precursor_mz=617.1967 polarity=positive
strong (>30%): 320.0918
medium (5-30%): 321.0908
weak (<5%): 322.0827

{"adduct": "[2M+Na]+", "neutral_mass": "297.1035", "formula": "C14H19NO4S", "instrument": "Bruker timsTOF Pro 2", "collision_energy": "20 eV", "ccs": "238.6"}
